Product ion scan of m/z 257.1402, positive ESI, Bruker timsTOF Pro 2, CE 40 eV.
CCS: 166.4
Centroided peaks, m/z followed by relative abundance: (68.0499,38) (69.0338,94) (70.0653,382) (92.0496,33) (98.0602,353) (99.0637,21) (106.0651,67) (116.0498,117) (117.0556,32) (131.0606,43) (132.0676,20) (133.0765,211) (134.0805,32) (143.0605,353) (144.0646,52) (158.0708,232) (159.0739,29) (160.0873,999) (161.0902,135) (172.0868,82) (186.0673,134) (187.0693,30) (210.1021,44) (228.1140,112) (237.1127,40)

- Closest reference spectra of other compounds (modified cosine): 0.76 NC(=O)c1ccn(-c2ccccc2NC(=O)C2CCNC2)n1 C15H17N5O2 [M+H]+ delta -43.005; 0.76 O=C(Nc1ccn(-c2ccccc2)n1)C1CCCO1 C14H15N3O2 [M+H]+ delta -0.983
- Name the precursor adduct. [M+H]+
- Predicted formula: C14H16N4O
- Formula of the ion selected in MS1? C14H17N4O+
- Can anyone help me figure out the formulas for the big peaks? 186.0673 C10H8N3O+, 160.0873 C9H10N3+, 158.0708 C9H8N3+, 143.0605 C9H7N2+, 133.0765 C8H9N2+, 116.0498 C8H6N+, 98.0602 C5H8NO+, 70.0653 C4H8N+
- Any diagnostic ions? 70.0653 = pyrrolinium (proline/pyrrolidine immonium)
- Groups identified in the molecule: amide, secondary amine, benzene ring, pyrrolidine, pyrazole
- SMILES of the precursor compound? O=C(Nc1cccc(-c2cc[nH]n2)c1)C1CCNC1
